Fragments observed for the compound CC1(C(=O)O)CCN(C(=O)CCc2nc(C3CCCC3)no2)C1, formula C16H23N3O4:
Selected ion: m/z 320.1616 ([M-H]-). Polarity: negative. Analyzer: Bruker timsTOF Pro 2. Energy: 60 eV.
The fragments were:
95.0240 [21%]
98.0247 [13%]
121.0398 [22%]
128.0711 [100%]
150.0780 [4%]
150.0819 [8%]
